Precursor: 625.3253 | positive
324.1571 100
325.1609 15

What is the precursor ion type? [2M+Na]+. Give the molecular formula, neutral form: C18H23NO3. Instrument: Bruker timsTOF Pro 2. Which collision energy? 40 eV. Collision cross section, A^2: 235.1.
